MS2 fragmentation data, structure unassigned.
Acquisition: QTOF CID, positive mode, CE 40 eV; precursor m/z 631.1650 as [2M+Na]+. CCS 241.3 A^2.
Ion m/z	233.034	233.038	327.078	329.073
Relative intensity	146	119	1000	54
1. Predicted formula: C15H16N2O3S
2. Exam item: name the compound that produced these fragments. 1-(2-cyanophenyl)-N-methyl-N-[(5-methylfuran-2-yl)methyl]methanesulfonamide
3. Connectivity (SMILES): Cc1ccc(CN(C)S(=O)(=O)Cc2ccccc2C#N)o1
